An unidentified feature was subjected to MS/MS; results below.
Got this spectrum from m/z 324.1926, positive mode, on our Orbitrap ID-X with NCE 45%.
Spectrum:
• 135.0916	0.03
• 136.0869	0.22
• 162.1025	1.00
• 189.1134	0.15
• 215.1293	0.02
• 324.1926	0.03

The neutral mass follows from [M+H]+ as 324.1926 - 1.0073 = 323.1853 Da.
Only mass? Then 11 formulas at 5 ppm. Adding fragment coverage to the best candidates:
C9H22F5N7 -1.1 ppm, 2%
C17H21N7 -1.6 ppm, 100%
C16H25N3O4 +2.5 ppm, 88%
The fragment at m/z 189.1134 argues against C16H25N3O4, since only C17H21N7 gives a fit, namely C10H13N4+.
Formula C17H21N7 matches the most product ion signal (-1.6 ppm, 11 rings plus double bonds).
Working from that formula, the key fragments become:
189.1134 C10H13N4+, loss of C7H9N3
162.1025 C9H12N3+, loss of C8H10N4
136.0869 C7H10N3+, loss of C10H12N4
135.0916 C8H11N2+, loss of C9H11N5
Cleavage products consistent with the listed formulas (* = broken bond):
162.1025 *CCN(CC*)c1ncncc1C
Annotation: Cc1cc(N2CCN(c3ncncc3C)CC2)n2nc(C)cc2n1, C17H21N7
